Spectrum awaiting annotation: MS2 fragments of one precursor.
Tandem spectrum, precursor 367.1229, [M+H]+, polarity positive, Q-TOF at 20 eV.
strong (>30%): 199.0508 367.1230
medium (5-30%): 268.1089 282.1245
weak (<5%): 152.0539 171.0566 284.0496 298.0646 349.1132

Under [M+H]+, neutral M equals 367.1229 - 1.0073 = 366.1156 Da.
Mass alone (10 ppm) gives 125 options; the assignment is C19H18N4O2S, error +1.6 ppm, RDBE 13.
Fragment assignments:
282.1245 C16H16N3O2+, loss of C3H3NS
268.1089 C15H14N3O2+, loss of C4H5NS
199.0508 C11H7N2O2+, loss of C8H12N2S
Annotation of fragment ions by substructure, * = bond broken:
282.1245 *C1CCCCN1C(=O)c1cccc(Oc2cnccn2)c1
268.1089 *CCCCN(*)C(=O)c1cccc(Oc2cnccn2)c1
199.0508 *C(=O)c1cccc(Oc2cnccn2)c1
With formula C19H18N4O2S, the structure that explains the spectrum is O=C(c1cccc(Oc2cnccn2)c1)N1CCCCC1c1nccs1.
